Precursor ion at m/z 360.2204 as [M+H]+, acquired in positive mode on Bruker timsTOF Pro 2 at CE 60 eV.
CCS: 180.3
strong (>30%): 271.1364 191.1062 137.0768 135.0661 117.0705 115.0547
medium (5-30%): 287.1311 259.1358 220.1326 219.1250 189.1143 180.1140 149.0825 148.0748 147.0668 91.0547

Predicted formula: C19H26FN5O. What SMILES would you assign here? COC1CC(CN)N(c2cc(NCCc3ccc(F)cc3C)ncn2)C1.
